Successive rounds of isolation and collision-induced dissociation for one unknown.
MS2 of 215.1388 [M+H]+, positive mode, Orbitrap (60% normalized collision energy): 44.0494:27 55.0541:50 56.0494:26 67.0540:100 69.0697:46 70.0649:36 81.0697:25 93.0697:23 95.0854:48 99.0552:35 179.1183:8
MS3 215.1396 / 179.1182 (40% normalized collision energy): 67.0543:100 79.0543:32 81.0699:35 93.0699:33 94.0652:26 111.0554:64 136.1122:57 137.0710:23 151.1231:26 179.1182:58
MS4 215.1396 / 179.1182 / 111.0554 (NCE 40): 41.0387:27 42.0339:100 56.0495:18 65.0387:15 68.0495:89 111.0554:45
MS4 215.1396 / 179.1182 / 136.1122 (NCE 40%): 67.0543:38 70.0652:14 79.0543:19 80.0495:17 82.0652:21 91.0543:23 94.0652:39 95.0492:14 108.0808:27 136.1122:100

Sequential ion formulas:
C10H19N2O3+, minus H4O2 gives C10H15N2O+, minus C5H8 gives C5H7N2O+
C10H19N2O3+, minus H4O2 gives C10H15N2O+, minus CHNO gives C9H14N+
FORMULA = C10H18N2O3
SMILES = CC1NC(=O)NC1CCCCCC(=O)O
NAME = d-Desthiobiotin
MAIN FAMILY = Enterobacteriaceae
